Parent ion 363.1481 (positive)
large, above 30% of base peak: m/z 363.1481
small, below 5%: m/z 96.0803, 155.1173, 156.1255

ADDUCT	[M+H]+
CANDIDATE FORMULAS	C17H22N4O3S (-1.2 ppm), C14H20F2N4O5 (+1.8 ppm), C14H28F2O4S2 (+3.1 ppm); 46 CHNOPSFCl formulas within 5 ppm
FORMULA	C17H22N4O3S
GROUPS	tertiary amine, sulfonamide, benzene ring, piperidine, morpholine, pyrazole
SMILES	CN1CCC2OCCN(S(=O)(=O)c3cnn(-c4ccccc4)c3)C2C1
INSTRUMENT	Orbitrap ID-X
COLLISION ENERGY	NCE 20%
